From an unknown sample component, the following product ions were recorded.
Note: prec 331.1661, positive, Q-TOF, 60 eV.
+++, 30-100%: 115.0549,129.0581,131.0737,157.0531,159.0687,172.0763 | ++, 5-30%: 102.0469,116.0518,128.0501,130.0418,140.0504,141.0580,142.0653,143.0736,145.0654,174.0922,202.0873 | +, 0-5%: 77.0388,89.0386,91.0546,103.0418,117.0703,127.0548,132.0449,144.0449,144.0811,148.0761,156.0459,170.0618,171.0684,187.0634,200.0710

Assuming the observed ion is [M+H]+, M is 331.1661 - 1.0073 = 330.1588 Da.
Only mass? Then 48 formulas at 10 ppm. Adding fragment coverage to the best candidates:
C18H22N2O4 +2.6 ppm, 96%
C16H19FN6O -4.9 ppm, 94%
C12H23N6O3P +5.7 ppm, 71%
C11H19FN8O3 +7.3 ppm, 74%
A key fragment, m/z 202.0873, matches C12H12NO2+ derived from C18H22N2O4 and has no counterpart in C16H19FN6O.
With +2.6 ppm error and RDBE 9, C18H22N2O4 fits the fragments better than the alternatives.
Can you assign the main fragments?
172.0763 C11H10NO+, loss of C7H13NO3
159.0687 C10H9NO+, loss of C8H14NO3
157.0531 C10H7NO+, loss of C8H16NO3
143.0736 C10H9N+, loss of C8H14NO4
141.0580 C10H7N+, loss of C8H16NO4
131.0737 C9H9N+, loss of C9H14NO4
129.0581 C9H7N+, loss of C9H16NO4
Possible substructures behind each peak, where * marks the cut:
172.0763 *c1cc2cc(OC)ccc2nc1C
143.0736 *c1ccc2nc(C)c(*)cc2c1
141.0580 *c1ccc2nc(C)c(*)cc2c1
All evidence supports C18H22N2O4 with the connectivity CCN(CCC(=O)OC)C(=O)c1cc2cc(OC)ccc2nc1C.
Alternative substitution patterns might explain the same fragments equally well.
